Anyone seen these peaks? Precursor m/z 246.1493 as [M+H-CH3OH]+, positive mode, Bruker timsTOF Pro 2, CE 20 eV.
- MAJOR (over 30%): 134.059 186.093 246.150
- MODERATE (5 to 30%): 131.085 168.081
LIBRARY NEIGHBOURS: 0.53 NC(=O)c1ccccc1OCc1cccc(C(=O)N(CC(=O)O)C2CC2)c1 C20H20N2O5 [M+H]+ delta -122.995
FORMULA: C16H23NO3
FRAGMENTS: 186.093 C12H12NO+; 168.081 C12H10N+; 134.059 C8H8NO+
GROUPS: amide, methoxy, benzene ring
SMILES: CC(C)OC1CC(NC(=O)c2ccccc2COC)C1
